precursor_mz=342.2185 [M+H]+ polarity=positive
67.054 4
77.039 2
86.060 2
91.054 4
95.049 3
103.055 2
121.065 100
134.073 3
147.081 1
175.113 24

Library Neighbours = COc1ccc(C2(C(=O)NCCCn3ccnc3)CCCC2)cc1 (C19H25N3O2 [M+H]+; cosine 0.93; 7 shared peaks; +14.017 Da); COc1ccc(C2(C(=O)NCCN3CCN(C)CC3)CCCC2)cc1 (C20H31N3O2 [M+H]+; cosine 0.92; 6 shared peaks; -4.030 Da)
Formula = C20H27N3O2
Fragments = 175.113 C12H15O+, 134.073 C7H8N3+, 121.065 C8H9O+, 95.049 C6H7O+, 91.054 C7H7+, 67.054 C5H7+
Smiles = COc1ccc(C2(C(=O)NCCCn3ccnc3C)CCCC2)cc1
Instrument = Bruker timsTOF Pro 2
Collision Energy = 60 eV
Ccs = 182.8
